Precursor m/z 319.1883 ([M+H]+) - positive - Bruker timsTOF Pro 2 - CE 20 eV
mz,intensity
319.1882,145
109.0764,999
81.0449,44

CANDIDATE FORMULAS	C17H25F3O2 (+1.1 ppm), C15H22N6O2 (+1.9 ppm), C15H24F6 (+8.8 ppm); 24 CHNOPSFCl formulas within 10 ppm
FORMULA	C15H22N6O2
PRECURSOR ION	C15H23N6O2+
FRAGMENTS	109.0764 C6H9N2+; 81.0449 C4H5N2+
GROUPS	amide, tertiary amine, pyrrolidine, pyrazole
NAME	N-{1-[(1-ethyl-1H-pyrazol-4-yl)methyl]-3-(3-methyl-1,2,4-oxadiazol-5-yl)pyrrolidin-3-yl}acetamide
SMILES	CCn1cc(CN2CCC(NC(C)=O)(c3nc(C)no3)C2)cn1
